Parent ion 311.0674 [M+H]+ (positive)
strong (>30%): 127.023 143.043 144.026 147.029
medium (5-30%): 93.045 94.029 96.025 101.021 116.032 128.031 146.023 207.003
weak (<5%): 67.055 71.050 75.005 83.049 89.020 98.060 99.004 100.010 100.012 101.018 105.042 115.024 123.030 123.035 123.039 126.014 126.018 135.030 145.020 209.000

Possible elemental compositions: C11H13F3N2O3S (+0.7 ppm), C19H9F3O (-1.4 ppm), C10H18ClF3O3S (-5.2 ppm), C12H16ClFO6 (-5.9 ppm), C19H15ClS (+5.9 ppm); 79 CHNOPSFCl formulas within 10 ppm. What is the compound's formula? C11H13F3N2O3S. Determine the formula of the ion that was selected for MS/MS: C11H14F3N2O3S+. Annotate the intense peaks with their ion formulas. 126.014 C6H2F2N+. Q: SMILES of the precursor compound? O=S(=O)(NC1CCCOC1)c1ccc(C(F)(F)F)nc1. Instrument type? Bruker timsTOF Pro 2. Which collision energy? 60 eV. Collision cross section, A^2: 162.0.
